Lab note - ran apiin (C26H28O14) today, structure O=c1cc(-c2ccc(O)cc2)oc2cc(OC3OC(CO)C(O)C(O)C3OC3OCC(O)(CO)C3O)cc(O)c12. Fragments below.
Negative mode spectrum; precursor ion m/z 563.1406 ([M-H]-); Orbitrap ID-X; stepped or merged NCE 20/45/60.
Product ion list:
MZ=269.0440 y=999 id=C15H9O5-, MZ=268.0363 y=96 id=C15H8O5-, MZ=563.1378 y=67 id=C26H27O14-, MZ=270.0475 y=27
